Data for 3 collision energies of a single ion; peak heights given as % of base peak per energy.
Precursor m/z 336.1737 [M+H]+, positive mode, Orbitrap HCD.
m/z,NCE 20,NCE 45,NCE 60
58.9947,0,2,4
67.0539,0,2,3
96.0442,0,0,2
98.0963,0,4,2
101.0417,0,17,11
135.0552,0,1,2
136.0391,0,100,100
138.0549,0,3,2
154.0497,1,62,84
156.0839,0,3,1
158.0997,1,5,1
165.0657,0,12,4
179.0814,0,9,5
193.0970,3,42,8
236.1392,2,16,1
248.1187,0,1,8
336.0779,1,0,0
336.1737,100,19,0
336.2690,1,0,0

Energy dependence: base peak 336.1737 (C17H26N3O2S+) at low CE -> 136.0391 (C7H6NO2+) at high CE.
fragments	236.1392 C12H18N3O2+; 193.0970 C10H13N2O2+; 165.0657 C8H9N2O2+; 136.0391 C7H6NO2+; 101.0417 C5H9S+
formula	C17H25N3O2S
smiles	Cn1cccc(C(=O)N2CCCN(C3CCSCC3)CC2)c1=O
